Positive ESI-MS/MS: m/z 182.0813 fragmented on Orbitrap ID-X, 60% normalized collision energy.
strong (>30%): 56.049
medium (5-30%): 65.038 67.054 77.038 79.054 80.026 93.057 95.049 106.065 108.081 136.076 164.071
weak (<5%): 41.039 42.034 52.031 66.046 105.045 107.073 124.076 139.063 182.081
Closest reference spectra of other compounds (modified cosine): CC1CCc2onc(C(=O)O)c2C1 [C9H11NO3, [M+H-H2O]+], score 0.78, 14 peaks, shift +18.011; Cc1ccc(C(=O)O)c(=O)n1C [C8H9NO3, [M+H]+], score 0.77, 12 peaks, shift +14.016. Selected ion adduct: [M+H]+. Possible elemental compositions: C9H11NO3 (+0.7 ppm), C7H13F2NS (+1.9 ppm). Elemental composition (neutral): C9H11NO3. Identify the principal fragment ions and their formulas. 164.071 C9H10NO2+; 136.076 C8H10NO+; 108.081 C7H10N+; 106.065 C7H8N+; 93.057 C6H7N+. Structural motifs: carboxylic acid, pyridine. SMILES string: Cc1cc(C)n(C)c(=O)c1C(=O)O.
